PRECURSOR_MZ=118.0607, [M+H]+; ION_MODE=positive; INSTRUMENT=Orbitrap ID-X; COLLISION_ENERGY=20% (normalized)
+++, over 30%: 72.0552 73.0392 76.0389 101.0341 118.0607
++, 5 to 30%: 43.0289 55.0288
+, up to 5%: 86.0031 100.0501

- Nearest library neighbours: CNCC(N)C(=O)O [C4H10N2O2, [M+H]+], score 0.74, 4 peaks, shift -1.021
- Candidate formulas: C3H7N3O2 (-3.4 ppm)
- Anyone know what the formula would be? C3H7N3O2
- Precursor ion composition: C3H8N3O2+
- For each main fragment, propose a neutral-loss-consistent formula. 101.0341 C3H5N2O2+; 73.0392 C2H5N2O+; 72.0552 C2H6N3+; 55.0288 C2H3N2+; 43.0289 CH3N2+
- Pathway/superclass/class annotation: Amino acids and Peptides; Small peptides
- Proposed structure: NC(N)=NCC(=O)O
- Compound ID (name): glycocyamine
- Has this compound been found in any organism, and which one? Homo sapiens
